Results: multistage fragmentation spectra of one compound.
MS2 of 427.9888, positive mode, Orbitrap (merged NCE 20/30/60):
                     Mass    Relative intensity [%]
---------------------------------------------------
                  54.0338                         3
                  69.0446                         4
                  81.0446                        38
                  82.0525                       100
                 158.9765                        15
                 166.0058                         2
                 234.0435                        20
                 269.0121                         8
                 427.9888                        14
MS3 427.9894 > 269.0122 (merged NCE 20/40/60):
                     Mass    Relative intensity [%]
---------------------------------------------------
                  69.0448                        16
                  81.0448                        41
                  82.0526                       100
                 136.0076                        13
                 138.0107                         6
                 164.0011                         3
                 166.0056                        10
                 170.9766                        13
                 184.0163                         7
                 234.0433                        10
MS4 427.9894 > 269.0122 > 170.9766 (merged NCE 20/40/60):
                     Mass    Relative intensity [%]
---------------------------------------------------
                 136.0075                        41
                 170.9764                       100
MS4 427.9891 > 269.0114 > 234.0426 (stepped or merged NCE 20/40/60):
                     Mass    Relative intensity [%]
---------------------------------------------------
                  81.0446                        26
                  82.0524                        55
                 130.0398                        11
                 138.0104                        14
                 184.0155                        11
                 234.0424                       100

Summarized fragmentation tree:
C18H14Cl4N3O+ -(C7H5Cl2)-> C11H9Cl2N3O+ -(C3H4N3O)-> C8H5Cl2+
C18H14Cl4N3O+ -(C7H5Cl2)-> C11H9Cl2N3O+ -(Cl)-> C11H9ClN3O+
1. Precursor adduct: [M+H]+
2. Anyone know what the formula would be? C18H13Cl4N3O
3. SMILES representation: c1(Cl)ccc(CON=C(Cn2ccnc2)c2ccc(Cl)cc2Cl)c(Cl)c1
4. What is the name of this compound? oxiconazole
